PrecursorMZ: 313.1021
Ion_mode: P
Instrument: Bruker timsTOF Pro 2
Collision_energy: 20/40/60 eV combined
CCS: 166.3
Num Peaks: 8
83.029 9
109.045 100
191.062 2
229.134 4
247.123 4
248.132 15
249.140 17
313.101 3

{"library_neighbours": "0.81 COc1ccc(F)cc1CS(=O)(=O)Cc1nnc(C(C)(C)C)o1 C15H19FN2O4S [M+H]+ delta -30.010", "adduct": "[M+H]+", "formula": "C14H17FN2O3S", "smiles": "CC(C)(C)c1nnc(CS(=O)(=O)Cc2ccc(F)cc2)o1"}
